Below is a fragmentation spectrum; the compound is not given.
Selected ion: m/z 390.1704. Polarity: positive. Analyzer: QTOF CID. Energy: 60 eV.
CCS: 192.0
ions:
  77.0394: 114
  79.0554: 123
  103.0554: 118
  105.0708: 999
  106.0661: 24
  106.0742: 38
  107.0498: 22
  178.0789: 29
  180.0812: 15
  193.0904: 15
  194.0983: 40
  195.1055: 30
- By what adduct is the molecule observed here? [M+H]+
- Based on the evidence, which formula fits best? C24H23NO4
- Compound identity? 2-[3-(2-{3-[(3-methylphenyl)methoxy]phenyl}acetamido)phenyl]acetic acid
- Structure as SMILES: c1(NC(=O)Cc2cccc(OCc3cccc(C)c3)c2)cccc(CC(=O)O)c1
